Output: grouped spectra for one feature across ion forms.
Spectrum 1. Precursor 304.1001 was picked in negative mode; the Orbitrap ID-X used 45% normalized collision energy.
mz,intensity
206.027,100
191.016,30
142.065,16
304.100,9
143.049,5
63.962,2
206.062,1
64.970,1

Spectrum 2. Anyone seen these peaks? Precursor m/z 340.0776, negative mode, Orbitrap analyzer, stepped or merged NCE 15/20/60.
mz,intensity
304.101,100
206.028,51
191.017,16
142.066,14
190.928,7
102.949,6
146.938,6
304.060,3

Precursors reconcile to 305.1074 from 304.1001 as [M-H]-; 305.1082 from 340.0776 as [M+Cl]-.
Formula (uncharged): C16H19NO3S. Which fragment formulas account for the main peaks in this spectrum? from the [M+Cl]- precursor, 304.101 C16H18NO3S-; 206.028 C10H8NO2S-; 191.017 C10H7O2S-. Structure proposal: O=S(=O)(NCC1(O)CCCC1)c1ccc2ccccc2c1.
